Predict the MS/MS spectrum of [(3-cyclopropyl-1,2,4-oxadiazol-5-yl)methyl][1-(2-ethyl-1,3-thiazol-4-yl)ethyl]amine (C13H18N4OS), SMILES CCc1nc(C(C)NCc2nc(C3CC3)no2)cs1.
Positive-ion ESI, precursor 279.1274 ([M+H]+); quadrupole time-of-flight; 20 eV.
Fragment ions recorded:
# 5-30%
142.050
# >30%
140.054 [C7H10NS+]
